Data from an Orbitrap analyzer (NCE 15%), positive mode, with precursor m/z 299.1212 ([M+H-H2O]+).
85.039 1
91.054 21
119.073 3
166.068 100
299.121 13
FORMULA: C17H20N2O2S
PRECURSOR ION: C17H19N2OS+
FRAGMENTS: 166.068 C9H12NS+; 91.054 C7H7+
SMILES: S(C)c1ccc(C(O)CNC(=O)NCc2ccccc2)cc1
